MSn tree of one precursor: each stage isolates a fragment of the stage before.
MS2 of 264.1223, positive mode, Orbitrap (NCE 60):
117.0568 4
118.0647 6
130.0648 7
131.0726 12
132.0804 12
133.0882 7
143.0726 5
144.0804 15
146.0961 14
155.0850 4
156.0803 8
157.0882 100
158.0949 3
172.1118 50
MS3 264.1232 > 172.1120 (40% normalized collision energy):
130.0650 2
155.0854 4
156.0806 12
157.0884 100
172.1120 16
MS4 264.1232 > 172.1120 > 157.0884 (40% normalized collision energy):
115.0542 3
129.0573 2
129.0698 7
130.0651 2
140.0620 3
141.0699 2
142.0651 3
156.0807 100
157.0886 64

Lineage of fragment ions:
C14H18NO4+ -(C2H4O4)-> C12H14N+ -(CH3)-> C11H11N+
Adduct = [M+H]+
Formula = C14H17NO4
Smiles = c1ccc2c(c1)N(CC(C)(O)C(=O)O)C(=O)C2(C)C
